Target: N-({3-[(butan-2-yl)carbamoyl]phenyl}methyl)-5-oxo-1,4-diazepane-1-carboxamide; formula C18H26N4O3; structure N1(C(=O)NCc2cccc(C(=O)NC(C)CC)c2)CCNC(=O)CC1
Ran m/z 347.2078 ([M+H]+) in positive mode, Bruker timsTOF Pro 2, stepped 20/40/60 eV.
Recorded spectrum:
86.0605|209(C4H8NO+) 115.0869|200(C5H11N2O+) 119.0495|331(C8H7O+) 160.0402|306(C9H6NO2+) 203.0819|198(C11H11N2O2+) 233.1284|304(C13H17N2O2+) 274.1193|447(C14H16N3O3+) 347.2081|999(C18H27N4O3+)
CCS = 183.3
